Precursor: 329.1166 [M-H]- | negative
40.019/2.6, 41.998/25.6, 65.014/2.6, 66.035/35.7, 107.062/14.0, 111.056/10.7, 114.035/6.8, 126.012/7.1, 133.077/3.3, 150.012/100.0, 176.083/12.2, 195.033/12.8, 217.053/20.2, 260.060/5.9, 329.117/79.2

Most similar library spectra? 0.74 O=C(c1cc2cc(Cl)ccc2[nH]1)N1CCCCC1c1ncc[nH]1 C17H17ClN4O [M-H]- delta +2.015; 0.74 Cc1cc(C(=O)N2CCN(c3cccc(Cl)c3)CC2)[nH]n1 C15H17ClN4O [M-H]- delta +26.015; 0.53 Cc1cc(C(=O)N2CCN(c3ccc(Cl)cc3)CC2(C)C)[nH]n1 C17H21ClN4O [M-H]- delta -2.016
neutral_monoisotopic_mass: 330.1247
Neutral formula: C17H19ClN4O
Tentative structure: c1cc(N2CCN(C(=O)c3cc(C4CC4)[nH]n3)CC2)ccc1Cl
What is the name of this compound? 1-(4-CHLOROPHENYL)-4-(3-CYCLOPROPYL-1H-PYRAZOLE-5-CARBONYL)PIPERAZINE
Instrument: Orbitrap ID-X, MSn scans merged into one pseudo-MS2
Collision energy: NCE 20/30/40/60 merged
